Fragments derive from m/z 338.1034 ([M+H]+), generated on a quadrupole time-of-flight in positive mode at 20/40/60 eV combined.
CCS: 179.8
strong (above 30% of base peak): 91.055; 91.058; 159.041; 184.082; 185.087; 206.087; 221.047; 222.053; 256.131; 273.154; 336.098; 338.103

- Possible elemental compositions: C14H18F3NO3S (+0.5 ppm), C9H22ClFN3O5P (-2.5 ppm), C9H22ClF2N5S2 (-3.6 ppm); 75 CHNOPSFCl formulas within 10 ppm
- Predicted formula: C14H18F3NO3S
- Write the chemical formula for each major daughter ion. 185.087 C9H15NOS+; 159.041 C8H6F3+
- Canonical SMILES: O=S(=O)(Cc1cccc(C(F)(F)F)c1)NC1CCCCC1O
